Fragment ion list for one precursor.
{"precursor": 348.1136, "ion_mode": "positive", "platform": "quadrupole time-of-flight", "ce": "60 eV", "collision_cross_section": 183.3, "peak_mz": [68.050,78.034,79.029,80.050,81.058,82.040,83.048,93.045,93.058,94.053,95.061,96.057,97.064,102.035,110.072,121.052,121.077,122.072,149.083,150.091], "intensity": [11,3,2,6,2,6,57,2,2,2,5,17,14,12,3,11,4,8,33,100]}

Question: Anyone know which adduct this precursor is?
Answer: [M+H]+
Question: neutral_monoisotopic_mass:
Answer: 347.1052
Question: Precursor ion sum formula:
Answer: C15H18N5O3S+
Question: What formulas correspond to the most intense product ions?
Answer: 149.083 C7H9N4+; 121.052 C5H5N4+; 102.035 C7H4N+; 96.057 C4H6N3+; 68.050 C4H6N+
Question: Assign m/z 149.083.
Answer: C7H9N4+
Question: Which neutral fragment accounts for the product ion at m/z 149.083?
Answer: C8H9NO3S
Question: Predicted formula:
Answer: C15H17N5O3S
Question: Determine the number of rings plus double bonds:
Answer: 10
Question: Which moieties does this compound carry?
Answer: methoxy, nitrile, sulfonamide, benzene ring
Question: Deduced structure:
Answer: COCc1nc2n(n1)CCCC2NS(=O)(=O)c1ccc(C#N)cc1
